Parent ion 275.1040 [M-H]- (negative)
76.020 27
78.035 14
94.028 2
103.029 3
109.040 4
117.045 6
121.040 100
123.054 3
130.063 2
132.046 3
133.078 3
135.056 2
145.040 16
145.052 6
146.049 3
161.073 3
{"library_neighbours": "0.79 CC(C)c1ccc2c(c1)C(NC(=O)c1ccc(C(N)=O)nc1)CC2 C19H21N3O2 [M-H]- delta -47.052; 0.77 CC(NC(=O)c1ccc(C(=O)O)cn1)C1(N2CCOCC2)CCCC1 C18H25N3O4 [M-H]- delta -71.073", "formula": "C14H16N2O4", "fragments": "146.049 C8H6N2O-; 133.078 C8H9N2-; 132.046 C8H6NO-; 121.040 C6H5N2O-; 117.045 C7H5N2-; 78.035 C5H4N-; 76.020 C5H2N-", "smiles": "O1CC(NC(=O)c2ccc(C(=O)O)cn2)CC12CCC2", "instrument": "Bruker timsTOF Pro 2", "collision_energy": "60 eV", "ccs": "175.5"}
